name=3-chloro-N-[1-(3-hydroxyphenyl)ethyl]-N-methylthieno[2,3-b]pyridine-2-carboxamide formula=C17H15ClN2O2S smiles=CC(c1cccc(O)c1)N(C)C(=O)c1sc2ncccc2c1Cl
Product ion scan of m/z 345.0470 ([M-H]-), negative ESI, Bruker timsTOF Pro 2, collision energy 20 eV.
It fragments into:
<mz>309.070 167.968 345.047 119.051 224.989 176.071</mz>
<intensity>999 853 538 529 172 44</intensity>
Collision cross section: 184.3
